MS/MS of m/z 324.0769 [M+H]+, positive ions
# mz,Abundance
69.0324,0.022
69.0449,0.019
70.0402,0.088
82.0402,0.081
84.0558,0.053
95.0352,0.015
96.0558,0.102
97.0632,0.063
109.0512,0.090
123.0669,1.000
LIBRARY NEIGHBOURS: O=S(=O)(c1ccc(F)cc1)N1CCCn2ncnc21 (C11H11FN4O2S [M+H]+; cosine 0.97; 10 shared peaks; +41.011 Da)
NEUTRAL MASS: 323.0688
FORMULA: C12H13N5O4S
FRAGMENTS: 123.0669 C5H7N4+, 109.0512 C4H5N4+, 96.0558 C4H6N3+, 82.0402 C3H4N3+, 70.0402 C2H4N3+
SMILES: c1(S(=O)(=O)N2CCCn3ncnc32)c(C)cccc1[N+](=O)[O-]
NAME: 4-(2-methyl-6-nitrobenzenesulfonyl)-4H,5H,6H,7H-[1,2,4]triazolo[1,5-a]pyrimidine
INSTRUMENT: Bruker timsTOF Pro 2
COLLISION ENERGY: 60 eV
CCS: 160.0
